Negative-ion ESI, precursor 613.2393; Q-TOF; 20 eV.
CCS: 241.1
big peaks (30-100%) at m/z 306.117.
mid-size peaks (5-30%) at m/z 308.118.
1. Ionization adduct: [2M-H]-
2. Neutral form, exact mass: 307.1242
3. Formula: C16H21NO3S
4. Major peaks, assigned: 306.117 C16H20NO3S-
